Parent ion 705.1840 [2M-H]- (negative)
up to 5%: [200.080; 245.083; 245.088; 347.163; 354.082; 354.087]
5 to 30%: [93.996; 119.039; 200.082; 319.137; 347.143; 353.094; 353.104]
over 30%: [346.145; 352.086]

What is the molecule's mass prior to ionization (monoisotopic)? 353.0965
Formula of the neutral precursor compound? C16H20ClN3O2S
Precursor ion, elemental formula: C32H39Cl2N6O4S2-
Annotated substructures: sulfonamide, benzene ring, pyridine, piperidine, aryl chloride
Which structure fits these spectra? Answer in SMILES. CS(=O)(=O)NCC1CCCN(c2ccnc3ccc(Cl)cc23)C1
Chemical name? N-{[1-(6-chloroquinolin-4-yl)piperidin-3-yl]methyl}methanesulfonamide
Instrument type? Bruker timsTOF Pro 2
CE: 60 eV
Collision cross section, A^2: 244.8
